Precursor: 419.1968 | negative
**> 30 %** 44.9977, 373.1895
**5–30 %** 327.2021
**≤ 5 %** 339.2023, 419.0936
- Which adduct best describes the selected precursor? [M+HCOO]-
- Which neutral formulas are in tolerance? C16H30N4O4S (-0.5 ppm), C11H31ClN8O2S (+1.8 ppm), C17H31F4O2P (-3.2 ppm), C11H25F3N8O3 (-4.2 ppm); 30 CHNOPSFCl formulas within 5 ppm
- Which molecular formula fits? C16H30N4O4S
- PRECURSOR_FORMULA: C17H31N4O6S-
- Connectivity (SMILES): NCCOCCOCCNC(=O)CCCCC1SCC2NC(=O)NC21
- MS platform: Orbitrap ID-X
- Collision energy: NCE 20%
